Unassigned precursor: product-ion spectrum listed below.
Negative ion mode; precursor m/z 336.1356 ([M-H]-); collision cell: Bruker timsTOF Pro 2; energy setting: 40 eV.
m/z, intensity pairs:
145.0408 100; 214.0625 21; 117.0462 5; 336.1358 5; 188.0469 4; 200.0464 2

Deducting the [M-H]- adduct from the precursor gives 336.1356 + 1.0073 = 337.1429 Da.
10 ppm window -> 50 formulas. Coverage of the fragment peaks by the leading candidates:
C19H19N3O3 +0.7 ppm, 100%
C12H19N9OS -1.3 ppm, 100%
C16H20FN3O4 -2.7 ppm, 100%
C14H20ClN7O +3.2 ppm, 100%
C13H20N7O2P +3.8 ppm, 100%
Rather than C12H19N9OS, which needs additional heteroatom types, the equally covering C19H19N3O3 is selected (+0.7 ppm, RDBE 12).
Observed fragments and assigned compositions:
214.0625 C11H8N3O2-, loss of C8H10O
188.0469 C9H6N3O2-, loss of C10H12O
145.0408 C8H5N2O-, loss of C11H13NO2
117.0462 C7H5N2-, loss of C12H13NO3
Fragment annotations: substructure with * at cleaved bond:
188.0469 *NC(=O)c1n[nH]c2ccccc2c1=O
145.0408 *c1n[nH]c2ccccc2c1=O
Match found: C19H19N3O3 / Cc1cccc(CC(CO)NC(=O)c2n[nH]c3ccccc3c2=O)c1
